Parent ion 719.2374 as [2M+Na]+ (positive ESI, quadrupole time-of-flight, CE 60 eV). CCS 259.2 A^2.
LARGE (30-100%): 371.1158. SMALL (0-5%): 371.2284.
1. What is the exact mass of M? 348.1256
2. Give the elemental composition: C16H20N4O3S
3. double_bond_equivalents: 9
